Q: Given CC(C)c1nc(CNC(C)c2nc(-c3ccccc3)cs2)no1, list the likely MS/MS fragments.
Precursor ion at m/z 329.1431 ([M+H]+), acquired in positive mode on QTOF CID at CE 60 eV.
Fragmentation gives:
188.054	32;
162.038	23;
135.027	54;
134.019	38;
128.063	2;
91.055	100
CCS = 177.0
